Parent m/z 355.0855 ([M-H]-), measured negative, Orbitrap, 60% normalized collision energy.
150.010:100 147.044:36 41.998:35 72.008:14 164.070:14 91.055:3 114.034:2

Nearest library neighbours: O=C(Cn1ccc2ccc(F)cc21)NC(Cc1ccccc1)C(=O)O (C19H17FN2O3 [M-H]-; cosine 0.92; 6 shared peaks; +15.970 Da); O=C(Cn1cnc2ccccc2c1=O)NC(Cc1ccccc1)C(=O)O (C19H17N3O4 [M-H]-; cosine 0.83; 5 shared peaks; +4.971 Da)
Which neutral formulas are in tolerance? C19H17ClN2O3 (0.0 ppm), C14H14F2N4O5 (-1.3 ppm), C15H15F3N4OS (+2.6 ppm), C19H20Cl2F2 (+5.0 ppm); 55 CHNOPSFCl formulas within 5 ppm
Elemental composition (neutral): C19H17ClN2O3
Peaks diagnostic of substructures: 41.998 = cyanate
Hydrogen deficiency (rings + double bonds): 12
State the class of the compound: Organic acids and derivatives > Carboxylic acids and derivatives > Amino acids, peptides, and analogues
Tentative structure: O=C(Cn1ccc2ccc(Cl)cc21)NC(Cc1ccccc1)C(=O)O
